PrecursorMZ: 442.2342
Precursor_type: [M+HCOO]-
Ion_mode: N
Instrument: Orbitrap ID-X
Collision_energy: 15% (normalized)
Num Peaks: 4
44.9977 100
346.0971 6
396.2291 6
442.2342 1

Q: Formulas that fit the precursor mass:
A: C23H31N3O3 (-1.4 ppm), C18H31F4N3O2 (+1.9 ppm), C23H34ClF2N (+3.1 ppm); 23 CHNOPSFCl formulas within 5 ppm
Q: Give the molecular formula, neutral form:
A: C23H31N3O3
Q: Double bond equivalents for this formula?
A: 10
Q: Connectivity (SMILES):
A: O=C(Cn1c(C2CCCCC2)nc2ccccc21)N1CCOC2(CCOCC2)C1
